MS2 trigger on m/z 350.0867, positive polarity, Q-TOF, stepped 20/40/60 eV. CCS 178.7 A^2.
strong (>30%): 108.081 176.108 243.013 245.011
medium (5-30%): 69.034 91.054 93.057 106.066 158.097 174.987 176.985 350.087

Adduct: [M+H]+
Formula: C16H20BrN3O
Groups: amide, benzene ring, pyrazole, aryl bromide
Smiles: c1cc(NC(=O)CC(C)n2nc(C)c(Br)c2C)ccc1C
